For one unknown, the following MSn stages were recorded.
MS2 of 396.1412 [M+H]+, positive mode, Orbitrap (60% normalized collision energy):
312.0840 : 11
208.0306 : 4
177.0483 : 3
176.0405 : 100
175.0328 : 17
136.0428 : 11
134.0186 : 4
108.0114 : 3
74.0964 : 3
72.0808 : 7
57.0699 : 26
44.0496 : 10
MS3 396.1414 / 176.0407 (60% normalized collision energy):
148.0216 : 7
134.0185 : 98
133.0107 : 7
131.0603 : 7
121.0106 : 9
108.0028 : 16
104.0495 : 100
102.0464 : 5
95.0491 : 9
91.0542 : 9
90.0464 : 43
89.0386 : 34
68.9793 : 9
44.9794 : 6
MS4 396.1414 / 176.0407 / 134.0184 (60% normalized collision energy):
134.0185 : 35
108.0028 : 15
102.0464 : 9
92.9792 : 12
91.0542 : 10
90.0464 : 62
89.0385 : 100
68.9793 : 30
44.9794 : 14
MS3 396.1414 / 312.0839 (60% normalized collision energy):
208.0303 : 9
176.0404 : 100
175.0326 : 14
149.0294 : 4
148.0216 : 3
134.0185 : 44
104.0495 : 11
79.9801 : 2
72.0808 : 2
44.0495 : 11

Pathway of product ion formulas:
C18H26N3O3S2+, minus C9H18NO3S gives C9H8N2S+, minus CH2N2 gives C8H6S+
C18H26N3O3S2+, minus C5H8O gives C13H18N3O2S2+
Question: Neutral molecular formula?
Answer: C18H25N3O3S2
Question: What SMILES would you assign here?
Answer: S(=O)(=O)(c1ccc(-c2csc(NC(=O)C(C)CC)n2)cc1)N(CC)CC
Question: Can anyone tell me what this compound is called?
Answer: FASN-IN-1
